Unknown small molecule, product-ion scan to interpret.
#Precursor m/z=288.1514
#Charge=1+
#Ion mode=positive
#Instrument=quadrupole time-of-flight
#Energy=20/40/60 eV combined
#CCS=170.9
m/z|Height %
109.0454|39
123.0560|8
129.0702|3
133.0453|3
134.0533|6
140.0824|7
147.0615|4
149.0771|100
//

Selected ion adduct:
[M+H]+
Write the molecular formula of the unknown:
C16H18FN3O
What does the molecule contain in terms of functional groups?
amide; benzene ring; pyrazole; aryl fluoride
Resolved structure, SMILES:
O=C(CCn1cccn1)NC1CCCc2cc(F)ccc21
